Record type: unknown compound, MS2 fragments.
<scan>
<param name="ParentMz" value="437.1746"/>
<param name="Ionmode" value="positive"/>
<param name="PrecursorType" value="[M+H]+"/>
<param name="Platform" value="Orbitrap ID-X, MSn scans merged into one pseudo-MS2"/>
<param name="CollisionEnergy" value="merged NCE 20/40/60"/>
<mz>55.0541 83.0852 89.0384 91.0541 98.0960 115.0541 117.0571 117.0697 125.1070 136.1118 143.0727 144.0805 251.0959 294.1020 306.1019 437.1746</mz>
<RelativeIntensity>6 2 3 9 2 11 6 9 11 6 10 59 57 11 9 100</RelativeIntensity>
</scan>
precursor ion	C22H25N6O2S+
fragments	306.1019 C13H16N5O2S+; 294.1020 C12H16N5O2S+; 251.0959 C11H15N4OS+; 144.0805 C10H10N+; 143.0727 C10H9N+; 117.0571 C8H7N+; 115.0541 C9H7+; 55.0541 C4H7+
formula	C22H24N6O2S
rdbe	14
groups	amide, benzene ring, indole, piperidine, pyrimidine
smiles	CC1CCCN(c2nn3c(C(=O)NCCc4c[nH]c5ccccc45)cc(=O)nc3s2)C1
